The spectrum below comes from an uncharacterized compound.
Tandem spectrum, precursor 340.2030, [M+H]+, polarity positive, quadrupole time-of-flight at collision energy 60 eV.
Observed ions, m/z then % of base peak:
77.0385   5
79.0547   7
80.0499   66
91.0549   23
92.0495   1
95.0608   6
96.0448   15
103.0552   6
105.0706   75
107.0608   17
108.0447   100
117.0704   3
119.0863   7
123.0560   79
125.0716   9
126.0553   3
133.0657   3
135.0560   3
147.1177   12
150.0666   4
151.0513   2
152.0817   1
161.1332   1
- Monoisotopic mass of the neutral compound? 339.1947
- Best-matching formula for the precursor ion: C20H26N3O2+
- Major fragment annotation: 147.1177 C11H15+; 123.0560 C6H7N2O+; 108.0447 C6H6NO+; 107.0608 C6H7N2+; 105.0706 C8H9+; 96.0448 C5H6NO+; 91.0549 C7H7+; 80.0499 C5H6N+
- Annotation, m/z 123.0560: C6H7N2O+
- what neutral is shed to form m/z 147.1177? C9H11N3O2
- Signature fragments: 91.0549 = benzyl/tropylium
- Elemental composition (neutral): C20H25N3O2
- Degrees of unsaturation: 10
- Present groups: amide; benzene ring; pyrimidine
- Translate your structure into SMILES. CC(C)Cc1ccc(CCC(=O)N2CCc3nc[nH]c(=O)c3C2)cc1
